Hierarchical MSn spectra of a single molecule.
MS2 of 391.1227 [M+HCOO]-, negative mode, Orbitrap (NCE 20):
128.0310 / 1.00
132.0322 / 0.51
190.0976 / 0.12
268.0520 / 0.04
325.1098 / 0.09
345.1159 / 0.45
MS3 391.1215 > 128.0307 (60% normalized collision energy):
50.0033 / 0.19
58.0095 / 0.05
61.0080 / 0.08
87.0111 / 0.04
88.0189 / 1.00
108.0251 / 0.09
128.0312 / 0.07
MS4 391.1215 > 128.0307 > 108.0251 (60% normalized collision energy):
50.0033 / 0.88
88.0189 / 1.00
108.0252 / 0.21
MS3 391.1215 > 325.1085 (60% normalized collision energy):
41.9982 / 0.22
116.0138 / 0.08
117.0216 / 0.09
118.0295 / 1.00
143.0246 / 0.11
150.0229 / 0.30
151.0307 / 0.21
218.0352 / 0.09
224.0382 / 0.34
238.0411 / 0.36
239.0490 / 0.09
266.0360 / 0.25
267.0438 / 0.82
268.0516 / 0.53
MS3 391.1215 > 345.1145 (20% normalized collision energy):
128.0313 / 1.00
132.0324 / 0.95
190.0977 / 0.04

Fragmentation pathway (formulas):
C18H17F2N4O4- -(CH3FO2)-> C17H14FN4O2-
C18H17F2N4O4- -(CH2O2)-> C17H15F2N4O2-
{"formula": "C17H16F2N4O2", "smiles": "CN(C)Cc1noc2ccc(NC(=O)Nc3c(F)cccc3F)cc12"}
